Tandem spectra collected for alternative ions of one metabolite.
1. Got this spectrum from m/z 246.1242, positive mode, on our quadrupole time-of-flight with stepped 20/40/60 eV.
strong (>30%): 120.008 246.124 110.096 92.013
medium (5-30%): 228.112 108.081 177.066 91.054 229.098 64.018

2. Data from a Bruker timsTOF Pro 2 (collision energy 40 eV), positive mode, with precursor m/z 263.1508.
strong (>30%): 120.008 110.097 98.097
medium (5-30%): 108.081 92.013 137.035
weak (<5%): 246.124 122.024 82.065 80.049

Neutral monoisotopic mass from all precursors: 262.1435 from 246.1242 as [M+H-NH3]+, 262.1435 from 263.1508 as [M+H]+.
1. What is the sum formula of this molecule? C13H18N4O2
2. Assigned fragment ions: from the [M+H-NH3]+ precursor, 228.112 C13H14N3O+, 120.008 C6H2NO2+, 110.096 C7H12N+, 108.081 C7H10N+, 92.013 C5H2NO+
3. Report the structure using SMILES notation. NC(=O)c1ccc(C(=O)NC2(C3CCNC3)CC2)[nH]1
